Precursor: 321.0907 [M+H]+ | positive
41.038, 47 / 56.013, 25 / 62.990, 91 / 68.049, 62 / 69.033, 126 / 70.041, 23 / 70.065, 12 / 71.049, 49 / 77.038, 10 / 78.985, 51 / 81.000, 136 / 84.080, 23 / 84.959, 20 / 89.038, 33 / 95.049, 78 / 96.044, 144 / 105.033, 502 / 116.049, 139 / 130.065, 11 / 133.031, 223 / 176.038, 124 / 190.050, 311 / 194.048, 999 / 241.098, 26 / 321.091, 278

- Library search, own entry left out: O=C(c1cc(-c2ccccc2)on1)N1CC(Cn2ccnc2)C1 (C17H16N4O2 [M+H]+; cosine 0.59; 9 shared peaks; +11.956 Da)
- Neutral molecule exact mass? 320.0831
- Formula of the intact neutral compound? C15H16N2O4S
- Output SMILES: CS(=O)(=O)C1CCN(C(=O)c2cc(-c3ccccc3)on2)C1
- Instrument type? Orbitrap ID-X
- CE: stepped or merged NCE 20/30/60
